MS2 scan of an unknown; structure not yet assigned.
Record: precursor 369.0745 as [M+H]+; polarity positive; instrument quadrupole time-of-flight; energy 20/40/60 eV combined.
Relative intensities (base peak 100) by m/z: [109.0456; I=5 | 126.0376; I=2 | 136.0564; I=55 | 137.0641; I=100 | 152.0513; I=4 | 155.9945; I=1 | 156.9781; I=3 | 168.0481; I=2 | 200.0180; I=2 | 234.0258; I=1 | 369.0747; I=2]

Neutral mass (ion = [M+H]+): 369.0745 - 1.0073 = 368.0672 Da.
Formula: C16H17FN2O3S2, +2.1 ppm, RDBE 9 (one of 173 candidates at 10 ppm).
Assigned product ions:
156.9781 C6H5OS2+, loss of C10H13FN2O2
136.0564 C8H7FN+, loss of C8H11NO3S2
109.0456 C7H6F+, loss of C9H12N2O3S2; fluorobenzyl
Proposed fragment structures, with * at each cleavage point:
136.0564 *N1CCc2cc(F)ccc21
109.0456 *Cc1cc(F)ccc1*
The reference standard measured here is N-(2-{5-[(5-fluoro-2,3-dihydro-1H-indol-1-yl)sulfonyl]thiophen-2-yl}ethyl)acetamide, C16H17FN2O3S2, CC(=O)NCCc1ccc(S(=O)(=O)N2CCc3cc(F)ccc32)s1.
